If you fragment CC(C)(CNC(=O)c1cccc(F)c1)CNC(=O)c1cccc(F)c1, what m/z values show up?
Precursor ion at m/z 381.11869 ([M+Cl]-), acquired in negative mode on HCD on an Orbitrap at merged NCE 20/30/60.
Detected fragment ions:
345.14183 / 1.00
381.11883 / 0.23
41.99799 / 0.14
95.02963 / 0.07
138.03532 / 0.05
